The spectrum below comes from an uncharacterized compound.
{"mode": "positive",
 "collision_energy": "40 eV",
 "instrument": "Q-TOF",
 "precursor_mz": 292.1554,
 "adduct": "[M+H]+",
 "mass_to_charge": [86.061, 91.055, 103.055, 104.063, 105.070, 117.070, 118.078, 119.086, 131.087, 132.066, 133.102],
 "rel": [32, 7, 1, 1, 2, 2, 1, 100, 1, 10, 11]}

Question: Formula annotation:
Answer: C16H21NO4
Question: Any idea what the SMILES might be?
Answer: Cc1ccc(CCC(=O)N2CCOCC2C(=O)O)c(C)c1
Question: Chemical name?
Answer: 4-[3-(2,4-dimethylphenyl)propanoyl]morpholine-3-carboxylic acid
